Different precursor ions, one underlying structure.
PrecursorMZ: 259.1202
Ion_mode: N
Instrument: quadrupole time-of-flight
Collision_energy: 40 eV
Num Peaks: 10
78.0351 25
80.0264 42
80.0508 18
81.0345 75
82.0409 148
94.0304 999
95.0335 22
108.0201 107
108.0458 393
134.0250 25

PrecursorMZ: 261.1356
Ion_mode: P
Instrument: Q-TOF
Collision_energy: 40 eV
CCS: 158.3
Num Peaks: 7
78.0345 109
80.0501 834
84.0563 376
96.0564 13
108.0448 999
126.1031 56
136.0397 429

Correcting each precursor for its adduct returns 260.1275 from 259.1202 as [M-H]-; 260.1283 from 261.1356 as [M+H]+.
{"formula": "C13H16N4O2", "fragments": "from the [M+H]+ precursor, 136.0397 C7H6NO2+; 108.0448 C6H6NO+; 84.0563 C3H6N3+; 80.0501 C5H6N+; 78.0345 C5H4N+", "smiles": "CC(C)n1nccc1NC(=O)Cn1ccccc1=O"}
